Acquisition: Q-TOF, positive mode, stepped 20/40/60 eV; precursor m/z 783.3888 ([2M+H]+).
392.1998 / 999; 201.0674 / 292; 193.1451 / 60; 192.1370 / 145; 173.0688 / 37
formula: C23H25N3O3
smiles: CCOc1ccc(C2CCCN2C(=O)CCc2nc3ccccc3c(=O)[nH]2)cc1
name: 2-{3-[2-(4-ethoxyphenyl)pyrrolidin-1-yl]-3-oxopropyl}-3,4-dihydroquinazolin-4-one
